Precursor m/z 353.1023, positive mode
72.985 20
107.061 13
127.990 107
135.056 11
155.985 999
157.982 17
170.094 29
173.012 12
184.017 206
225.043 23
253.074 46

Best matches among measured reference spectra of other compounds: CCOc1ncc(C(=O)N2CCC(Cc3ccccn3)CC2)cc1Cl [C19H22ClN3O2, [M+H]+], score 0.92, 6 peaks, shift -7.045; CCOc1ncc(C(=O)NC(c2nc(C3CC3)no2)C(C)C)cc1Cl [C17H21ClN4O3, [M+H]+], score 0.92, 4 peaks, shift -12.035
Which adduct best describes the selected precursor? [M+H]+
What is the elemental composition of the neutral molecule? C15H17ClN4O4
Formula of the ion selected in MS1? C15H18ClN4O4+
SMILES: CCOc1ncc(C(=O)NC2COCC2Oc2cn[nH]c2)cc1Cl
Instrument: Bruker timsTOF Pro 2
CE: 40 eV
Collision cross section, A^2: 178.7
